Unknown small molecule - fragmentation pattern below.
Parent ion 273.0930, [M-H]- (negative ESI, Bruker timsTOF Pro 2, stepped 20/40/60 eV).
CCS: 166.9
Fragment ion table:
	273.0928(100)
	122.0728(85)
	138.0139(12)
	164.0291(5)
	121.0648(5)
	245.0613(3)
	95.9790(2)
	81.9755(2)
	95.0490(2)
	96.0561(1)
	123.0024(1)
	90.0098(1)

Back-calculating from [M-H]-, 273.0930 + 1.0073 yields a neutral mass of 274.1003 Da.
Note: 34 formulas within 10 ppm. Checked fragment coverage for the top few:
C12H14N6S +0.8 ppm, 100%
C11H16ClFN4O +2.2 ppm, 98%
C9H15FN6OS -3.4 ppm, 98%
C11H19ClN4S -5.9 ppm, 98%
The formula C12H14N6S best accounts for the observed fragments, at +0.8 ppm and RDBE 9.
My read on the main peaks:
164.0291 C7H6N3S-, loss of C5H7N3
138.0139 C5H4N3S-, loss of C7H9N3
122.0728 C6H8N3-, loss of C6H5N3S
121.0648 C6H7N3-, loss of C6H6N3S
Suggested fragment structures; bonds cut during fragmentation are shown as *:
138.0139 *N(*)c1snc(C)c1C#N
Annotated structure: 3-methyl-5-[3-(5-methyl-1H-1,2,4-triazol-3-yl)pyrrolidin-1-yl]-1,2-thiazole-4-carbonitrile (C12H14N6S), Cc1nc(C2CCN(c3snc(C)c3C#N)C2)n[nH]1
